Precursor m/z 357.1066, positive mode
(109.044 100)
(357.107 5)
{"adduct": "[M+H]+", "neutral_mass": "356.0995", "candidate_formulas": "C19H17FN2O2S (-0.4 ppm), C18H19ClF2O3 (+0.7 ppm), C12H17N6O5P (-1.4 ppm); 55 CHNOPSFCl formulas within 5 ppm", "formula": "C19H17FN2O2S", "precursor_ion": "C19H18FN2O2S+", "rdbe": "12", "smiles": "CCOc1ccc(-n2ccnc(SCc3ccccc3F)c2=O)cc1", "instrument": "Orbitrap ID-X", "collision_energy": "NCE 30%"}
